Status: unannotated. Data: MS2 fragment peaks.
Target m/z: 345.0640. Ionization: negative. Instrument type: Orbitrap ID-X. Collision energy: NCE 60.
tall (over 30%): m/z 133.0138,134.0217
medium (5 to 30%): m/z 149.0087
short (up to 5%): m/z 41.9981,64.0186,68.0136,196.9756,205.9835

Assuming [M-H]-, what neutral mass results? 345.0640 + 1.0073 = 346.0713 Da.
56 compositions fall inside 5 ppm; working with C13H13F3N4O2S (+0.4 ppm; RDBE 8).
Candidate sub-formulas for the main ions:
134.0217 C5H3F3N-, loss of C8H9N3O2S
64.0186 C4H2N-, loss of C9H10F3N3O2S
Putative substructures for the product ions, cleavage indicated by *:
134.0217 *c1c[nH]c(C(F)(F)F)c1
64.0186 *c1c[nH]c(*)c1
Everything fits O=S(=O)(Nc1cnc(CC2CC2)nc1)c1c[nH]c(C(F)(F)F)c1, a C13H13F3N4O2S molecule.
